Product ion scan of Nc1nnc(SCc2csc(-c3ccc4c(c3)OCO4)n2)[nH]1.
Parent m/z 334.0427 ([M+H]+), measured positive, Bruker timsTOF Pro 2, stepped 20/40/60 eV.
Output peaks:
MZ = [218.028, 334.043, 148.040, 70.995, 220.026, 188.017, 133.011, 160.023]
height = [100, 38, 37, 16, 6, 3, 2, 2]
ion = ["C11H8NO2S+", "C13H12N5O2S2+", "", "", "", "C10H6NOS+", "", "C9H6NS+"]
Collision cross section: 171.6
